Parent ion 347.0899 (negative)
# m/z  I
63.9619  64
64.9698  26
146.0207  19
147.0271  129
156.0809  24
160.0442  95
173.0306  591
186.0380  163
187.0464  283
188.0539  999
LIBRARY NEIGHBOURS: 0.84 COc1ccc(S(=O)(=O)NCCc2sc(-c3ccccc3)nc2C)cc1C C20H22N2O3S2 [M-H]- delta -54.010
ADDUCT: [M-H]-
NEUTRAL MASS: 348.0966
CANDIDATE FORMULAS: C17H20N2O2S2 (+1.6 ppm), C12H15F3N6OS (-2.4 ppm), C10H23ClFN4O2PS (+5.7 ppm), C9H17ClN10OS (-7.0 ppm); 107 CHNOPSFCl formulas within 10 ppm
FORMULA: C17H20N2O2S2
FRAGMENTS: 188.0539 C11H10NS-, 187.0464 C11H9NS-, 173.0306 C10H7NS-
SMILES: Cc1nc(-c2ccccc2)sc1CS(=O)(=O)CCC(C)(C)C#N
INSTRUMENT: Bruker timsTOF Pro 2
COLLISION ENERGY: 40 eV
CCS: 185.2
